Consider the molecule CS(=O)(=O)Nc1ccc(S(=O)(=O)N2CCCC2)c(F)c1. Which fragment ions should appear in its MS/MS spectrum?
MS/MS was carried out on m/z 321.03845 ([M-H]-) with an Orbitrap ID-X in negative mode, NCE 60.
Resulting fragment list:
<pre>
63.96205(6) = O2S-
76.96989(16) = CHO2S-
89.02680(8) = C6H3N-
109.03317(39)
120.00906(12)
140.01531(11)
172.99538(11)
187.01111(100)
</pre>
